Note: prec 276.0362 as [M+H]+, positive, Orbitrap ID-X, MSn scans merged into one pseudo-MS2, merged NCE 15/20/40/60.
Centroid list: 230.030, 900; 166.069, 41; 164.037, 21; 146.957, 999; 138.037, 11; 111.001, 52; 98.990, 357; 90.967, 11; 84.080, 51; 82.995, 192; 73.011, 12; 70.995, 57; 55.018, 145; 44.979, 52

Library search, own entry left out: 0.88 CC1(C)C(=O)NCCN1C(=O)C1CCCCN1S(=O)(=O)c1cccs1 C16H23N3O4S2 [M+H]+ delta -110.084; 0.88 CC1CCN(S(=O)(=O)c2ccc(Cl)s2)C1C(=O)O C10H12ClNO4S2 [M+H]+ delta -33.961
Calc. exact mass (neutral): 275.0286
Formula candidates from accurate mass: C6HF4N9 (-0.7 ppm), C10H13NO4S2 (+1.2 ppm), C9H11FN3O2PS (-1.6 ppm), C10H11ClFN3OS (-2.2 ppm); 19 CHNOPSFCl formulas within 5 ppm
Formula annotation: C10H13NO4S2
Which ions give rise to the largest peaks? 230.030 C9H12NO2S2+, 146.957 C4H3O2S2+, 84.080 C5H10N+, 82.995 C4H3S+, 55.018 C3H3O+
Neutral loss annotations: CH2O2 (formic acid (or H2O + CO)) to 230.030
Which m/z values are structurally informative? 84.080 = tetrahydropyridinium (piperidine type)
Structure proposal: O=C(O)C1CCCCN1S(=O)(=O)c1cccs1
